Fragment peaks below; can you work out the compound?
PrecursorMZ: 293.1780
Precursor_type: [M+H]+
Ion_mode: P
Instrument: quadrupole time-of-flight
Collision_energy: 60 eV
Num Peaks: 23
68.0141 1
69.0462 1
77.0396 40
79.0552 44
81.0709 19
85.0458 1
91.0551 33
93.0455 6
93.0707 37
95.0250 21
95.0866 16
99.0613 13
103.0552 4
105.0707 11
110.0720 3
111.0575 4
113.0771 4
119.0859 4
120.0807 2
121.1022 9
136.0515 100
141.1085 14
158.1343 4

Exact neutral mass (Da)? 292.1699
Which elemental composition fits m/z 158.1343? C9H17FN+
Mass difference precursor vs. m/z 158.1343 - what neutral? C6H5N3O
Anyone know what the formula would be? C15H21FN4O
In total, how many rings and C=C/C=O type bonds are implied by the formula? 7
Functional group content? urea, piperidine, pyrrolidine, pyrimidine
Candidate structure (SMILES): Cc1nccc(NC(=O)N2C3CCC2CC(CCF)C3)n1
